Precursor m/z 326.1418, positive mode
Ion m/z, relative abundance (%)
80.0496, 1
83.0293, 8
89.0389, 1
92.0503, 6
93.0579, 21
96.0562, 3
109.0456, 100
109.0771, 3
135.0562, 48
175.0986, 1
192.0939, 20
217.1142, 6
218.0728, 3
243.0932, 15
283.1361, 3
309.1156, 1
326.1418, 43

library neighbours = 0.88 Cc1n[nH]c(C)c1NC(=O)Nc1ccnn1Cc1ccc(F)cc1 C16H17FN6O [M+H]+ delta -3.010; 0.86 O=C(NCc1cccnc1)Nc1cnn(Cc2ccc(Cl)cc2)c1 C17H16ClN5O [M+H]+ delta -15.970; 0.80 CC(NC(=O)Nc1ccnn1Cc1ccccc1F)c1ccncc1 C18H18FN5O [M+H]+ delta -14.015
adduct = [M+H]+
neutral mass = 325.1339
formula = C17H16FN5O
diagnostic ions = 109.0456 = fluorobenzyl
smiles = O=C(NCc1cccnc1)Nc1ccnn1Cc1ccccc1F
instrument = Bruker timsTOF Pro 2
collision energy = 20/40/60 eV combined
ccs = 174.3
